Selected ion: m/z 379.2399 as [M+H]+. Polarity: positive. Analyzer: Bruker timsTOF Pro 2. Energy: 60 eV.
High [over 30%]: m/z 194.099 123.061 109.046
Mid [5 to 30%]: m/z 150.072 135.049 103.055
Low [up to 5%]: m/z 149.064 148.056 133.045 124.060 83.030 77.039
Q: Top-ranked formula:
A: C21H31FN2O3
Q: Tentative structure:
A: CC(C)CC1CC(NC(=O)C(c2cccc(F)c2)N2CCOCC2)CCO1
Q: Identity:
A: 2-(3-fluorophenyl)-N-[2-(2-methylpropyl)oxan-4-yl]-2-(morpholin-4-yl)acetamide
